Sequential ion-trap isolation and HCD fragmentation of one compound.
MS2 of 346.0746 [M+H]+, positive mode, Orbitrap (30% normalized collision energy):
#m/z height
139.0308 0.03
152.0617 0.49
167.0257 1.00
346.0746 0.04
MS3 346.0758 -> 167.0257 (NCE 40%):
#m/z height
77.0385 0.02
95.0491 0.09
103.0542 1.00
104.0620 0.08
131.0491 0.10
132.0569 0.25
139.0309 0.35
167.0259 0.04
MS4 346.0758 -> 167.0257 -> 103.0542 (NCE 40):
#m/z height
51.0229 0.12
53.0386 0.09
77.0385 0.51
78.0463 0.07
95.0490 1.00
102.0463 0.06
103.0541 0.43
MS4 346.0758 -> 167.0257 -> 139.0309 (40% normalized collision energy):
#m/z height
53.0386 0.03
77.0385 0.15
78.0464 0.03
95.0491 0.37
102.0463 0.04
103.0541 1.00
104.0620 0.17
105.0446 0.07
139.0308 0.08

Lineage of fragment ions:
C17H14ClFN3O2+ -(C8H6FN3O)-> C9H8ClO+ -(CHClO)-> C8H7+
C17H14ClFN3O2+ -(C8H6FN3O)-> C9H8ClO+ -(CO)-> C8H8Cl+
{"formula": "C17H13ClFN3O2", "smiles": "O=C(Nc1n[nH]c2ccc(F)cc12)C1CCOc2ccc(Cl)cc21"}
